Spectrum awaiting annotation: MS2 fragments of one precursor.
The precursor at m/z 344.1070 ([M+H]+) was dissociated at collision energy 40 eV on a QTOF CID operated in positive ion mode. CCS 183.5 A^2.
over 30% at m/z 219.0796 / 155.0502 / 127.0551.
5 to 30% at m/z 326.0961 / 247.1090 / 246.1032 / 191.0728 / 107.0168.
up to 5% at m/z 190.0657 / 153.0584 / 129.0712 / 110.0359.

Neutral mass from [M+H]+: 344.1070 - 1.0073 = 343.0997 Da.
Elemental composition C17H17N3O3S (+1.9 ppm, RDBE 11), picked from 77 formulas within 10 ppm.
Here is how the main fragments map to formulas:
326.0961 C17H16N3O2S+, loss of water (H2O)
246.1032 C16H12N3+, loss of CH6O3S
155.0502 C11H7O+, loss of C6H11N3O2S
129.0712 C10H9+, loss of C7H9N3O3S
127.0551 C10H7+, loss of C7H11N3O3S
110.0359 C4H4N3O+, loss of C13H14O2S
107.0168 C3H7O2S+, loss of C14H11N3O
Identification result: N-[1-(2-methanesulfonylethyl)-1H-pyrazol-3-yl]naphthalene-2-carboxamide (C17H17N3O3S) with SMILES CS(=O)(=O)CCn1ccc(NC(=O)c2ccc3ccccc3c2)n1.
